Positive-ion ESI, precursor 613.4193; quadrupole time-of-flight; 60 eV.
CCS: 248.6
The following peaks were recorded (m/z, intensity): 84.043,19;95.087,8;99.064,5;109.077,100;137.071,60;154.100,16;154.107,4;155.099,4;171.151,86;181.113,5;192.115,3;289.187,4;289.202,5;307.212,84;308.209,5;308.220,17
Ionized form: [2M+H]+. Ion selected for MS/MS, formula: C32H53N8O4+. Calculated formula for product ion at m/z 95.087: C7H11+. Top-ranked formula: C16H26N4O2. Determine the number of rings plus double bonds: 6. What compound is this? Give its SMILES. Cc1n[nH]c(C)c1CC(=O)NC1CCC(=O)NC1C(C)(C)C. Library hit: N-[(2S,3R)-2-tert-butyl-6-oxopiperidin-3-yl]-2-(3,5-dimethyl-1H-pyrazol-4-yl)acetamide.
